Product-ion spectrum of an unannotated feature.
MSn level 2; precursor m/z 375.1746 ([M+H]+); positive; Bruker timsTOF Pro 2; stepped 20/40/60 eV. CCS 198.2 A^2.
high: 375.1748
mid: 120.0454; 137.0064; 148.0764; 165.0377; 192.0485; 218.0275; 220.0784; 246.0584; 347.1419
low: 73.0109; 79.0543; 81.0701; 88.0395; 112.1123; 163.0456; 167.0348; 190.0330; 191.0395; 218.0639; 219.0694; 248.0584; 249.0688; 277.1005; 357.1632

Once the [M+H]+ adduct is accounted for, M = 375.1746 - 1.0073 = 374.1673 Da.
Formula: C20H26N2O3S, +2.4 ppm, RDBE 9 (one of 89 candidates at 10 ppm).
Main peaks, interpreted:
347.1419 C18H23N2O3S+, loss of ethylene (C2H4)
246.0584 C13H12NO2S+, loss of C7H15NO
220.0784 C12H14NOS+, loss of C8H13NO2
218.0639 C12H12NOS+, loss of C8H15NO2
218.0275 C11H8NO2S+, loss of C9H19NO
192.0485 C10H10NOS+, loss of C10H17NO2
190.0330 C10H8NOS+, loss of C10H19NO2
120.0454 C7H6NO+, loss of C13H21NO2S
Fragment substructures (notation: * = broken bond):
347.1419 *Oc1ccc(-c2nc(C)c(C(=O)N(C)CC3(O)CCCC3)s2)cc1
246.0584 *C(=O)c1sc(-c2ccc(OCC)cc2)nc1C
220.0784 *c1sc(-c2ccc(OCC)cc2)nc1C
218.0639 *c1sc(-c2ccc(OCC)cc2)nc1C
The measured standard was 2-(4-ethoxyphenyl)-N-[(1-hydroxycyclopentyl)methyl]-N,4-dimethyl-1,3-thiazole-5-carboxamide (C20H26N2O3S), SMILES CCOc1ccc(-c2nc(C)c(C(=O)N(C)CC3(O)CCCC3)s2)cc1.
